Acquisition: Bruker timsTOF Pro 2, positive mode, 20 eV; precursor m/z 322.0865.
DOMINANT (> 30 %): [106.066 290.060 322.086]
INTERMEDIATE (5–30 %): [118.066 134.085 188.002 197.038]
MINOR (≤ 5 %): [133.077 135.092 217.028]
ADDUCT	[M+H]+
NEUTRAL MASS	321.0783
PRECURSOR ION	C14H16N3O4S+
FRAGMENTS	290.060 C13H12N3O3S+, 188.002 C6H6NO4S+, 106.066 C7H8N+
NEUTRAL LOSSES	CH4O (methanol) to 290.060
FORMULA	C14H15N3O4S
RDBE	9
GROUPS	ester; methoxy; sulfonamide; pyridine
SMILES	O(C)C(=O)c1cc(S(=O)(=O)N2CC(c3ccccn3)C2)c[nH]1
